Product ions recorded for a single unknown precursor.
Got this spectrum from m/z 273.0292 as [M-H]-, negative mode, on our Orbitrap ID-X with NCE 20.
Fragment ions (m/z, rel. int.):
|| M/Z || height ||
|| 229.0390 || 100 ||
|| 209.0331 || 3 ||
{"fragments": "229.0390 C10H5F4N2-", "neutral_losses": "CO2 (carbon dioxide) to 229.0390", "formula": "C11H6F4N2O2", "rdbe": "8", "smiles": "O=C(O)c1cnn(-c2ccccc2F)c1C(F)(F)F", "name": "1-(2-fluorophenyl)-5-(trifluoromethyl)-1H-pyrazole-4-carboxylic acid"}
